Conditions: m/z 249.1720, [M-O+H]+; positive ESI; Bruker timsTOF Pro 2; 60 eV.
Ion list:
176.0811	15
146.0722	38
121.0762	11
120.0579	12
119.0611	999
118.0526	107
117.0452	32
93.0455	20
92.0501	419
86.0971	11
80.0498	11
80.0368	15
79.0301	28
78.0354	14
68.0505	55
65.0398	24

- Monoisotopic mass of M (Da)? 264.1586
- What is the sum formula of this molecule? C13H20N4O2
- Which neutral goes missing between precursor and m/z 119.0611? C6H14N2O
- What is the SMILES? Cn1nc(C(=O)NCC2CNCCO2)cc1C1CC1
- Assigned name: 5-cyclopropyl-1-methyl-N-[(morpholin-2-yl)methyl]-1H-pyrazole-3-carboxamide
